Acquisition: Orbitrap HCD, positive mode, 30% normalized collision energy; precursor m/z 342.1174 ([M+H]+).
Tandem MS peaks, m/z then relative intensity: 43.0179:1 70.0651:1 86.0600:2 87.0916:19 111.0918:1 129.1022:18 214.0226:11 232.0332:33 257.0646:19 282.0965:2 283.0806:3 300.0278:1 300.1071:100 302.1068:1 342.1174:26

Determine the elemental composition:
C14H14F3N5O2
Assigned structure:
CC(=O)N1CCN(C(=O)c2cncc3[nH]c(C(F)(F)F)nc23)CC1
